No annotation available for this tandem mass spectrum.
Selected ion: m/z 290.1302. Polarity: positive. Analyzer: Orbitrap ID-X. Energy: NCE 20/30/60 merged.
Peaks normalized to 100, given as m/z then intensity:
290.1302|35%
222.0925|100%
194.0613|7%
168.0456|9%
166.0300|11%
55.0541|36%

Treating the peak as [M+H]+ leaves a neutral of 290.1302 - 1.0073 = 289.1229 Da.
With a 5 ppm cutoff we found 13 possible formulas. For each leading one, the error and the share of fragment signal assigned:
C15H16FN3O2 +0.9 ppm, 100%
C8H16FN9S -1.4 ppm, 100%
C10H17ClFN7 +3.9 ppm, 100%
Coverage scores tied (C15H16FN3O2, C8H16FN9S); formula set to C15H16FN3O2 (+0.9 ppm, RDBE 9).
Product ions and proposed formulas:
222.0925 C12H13FNO2+, loss of C3H4N2
194.0613 C10H9FNO2+, loss of C5H8N2
168.0456 C8H7FNO2+, loss of C7H10N2
166.0300 C8H5FNO2+, loss of C7H12N2
55.0541 C4H7+, loss of C11H10FN3O2
Here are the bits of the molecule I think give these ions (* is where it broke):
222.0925 *C1CCN(c2cc(F)cc(C(=O)O)c2)CC1
Answer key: 3-(4-(1H-PYRAZOL-1-YL)PIPERIDIN-1-YL)-5-FLUOROBENZOIC ACID (C15H16FN3O2); SMILES O=C(O)c1cc(F)cc(N2CCC(n3cccn3)CC2)c1
